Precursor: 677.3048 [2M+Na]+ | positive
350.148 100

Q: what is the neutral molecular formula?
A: C18H21N3O3
Q: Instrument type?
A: Bruker timsTOF Pro 2
Q: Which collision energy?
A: 40 eV
Q: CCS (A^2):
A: 256.1
